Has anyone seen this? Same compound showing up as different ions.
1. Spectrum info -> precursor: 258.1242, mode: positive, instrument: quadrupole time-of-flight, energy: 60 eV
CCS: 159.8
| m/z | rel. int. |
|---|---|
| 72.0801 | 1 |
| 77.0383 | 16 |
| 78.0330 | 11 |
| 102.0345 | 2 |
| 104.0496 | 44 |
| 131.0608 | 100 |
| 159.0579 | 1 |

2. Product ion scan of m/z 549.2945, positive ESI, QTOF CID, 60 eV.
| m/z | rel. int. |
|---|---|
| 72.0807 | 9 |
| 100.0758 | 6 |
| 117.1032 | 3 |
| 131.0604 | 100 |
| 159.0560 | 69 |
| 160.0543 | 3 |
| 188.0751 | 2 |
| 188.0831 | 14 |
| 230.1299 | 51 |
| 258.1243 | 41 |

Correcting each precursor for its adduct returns 274.1435 from 258.1242 as [M+H-NH3]+, 274.1436 from 549.2945 as [2M+H]+.
Elemental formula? C14H18N4O2
List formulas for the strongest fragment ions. from the [2M+H]+ precursor, 258.1243 C14H16N3O2+; 230.1299 C13H16N3O+; 188.0831 C10H10N3O+; 159.0560 C9H7N2O+; 131.0604 C8H7N2+
Putative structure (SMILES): CC(C)(CNC(=O)Cc1c[nH]c2ncccc12)C(N)=O
